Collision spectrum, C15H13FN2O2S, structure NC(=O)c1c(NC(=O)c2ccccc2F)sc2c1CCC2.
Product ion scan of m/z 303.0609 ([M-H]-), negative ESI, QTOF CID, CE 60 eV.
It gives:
75.0249 10
90.0358 3
95.0284 7
95.0314 22
109.0097 5
109.0142 4
111.0269 17
131.0369 3
135.9866 2
136.0226 100
136.0283 13
137.0307 50
164.0144 5
164.0179 7
Ion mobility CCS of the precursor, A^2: 168.2
